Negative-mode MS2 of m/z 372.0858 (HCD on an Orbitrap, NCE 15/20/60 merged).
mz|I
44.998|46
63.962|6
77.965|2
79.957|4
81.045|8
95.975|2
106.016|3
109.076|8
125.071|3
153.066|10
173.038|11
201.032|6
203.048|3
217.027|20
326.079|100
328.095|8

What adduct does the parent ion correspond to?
[M+HCOO]-
Assign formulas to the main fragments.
326.079 C13H16N3O5S-; 217.027 C7H9N2O4S-; 44.998 CHO2-
Formula:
C13H17N3O5S
Ring/double-bond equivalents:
7
Assigned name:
(3,5-DIMETHYL-4-ISOXAZOLYL)METHYL 2-ETHYL-5-METHYL-2H-1,2,6-THIADIAZINE-4-CARBOXYLATE 1,1-DIOXIDE
What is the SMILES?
CCN1C=C(C(=O)OCc2c(C)noc2C)C(C)=NS1(=O)=O
